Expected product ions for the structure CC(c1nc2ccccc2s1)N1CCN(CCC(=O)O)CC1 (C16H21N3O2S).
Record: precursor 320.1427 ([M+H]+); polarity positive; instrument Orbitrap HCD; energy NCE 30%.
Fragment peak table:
# +++ (over 30%)
185.1281 [C9H17N2O2+]
# ++ (5 to 30%)
84.0804 [C5H10N+], 112.0992 [C6H12N2+], 141.1383 [C8H17N2+]
# + (up to 5%)
156.0890 [C7H12N2O2+]
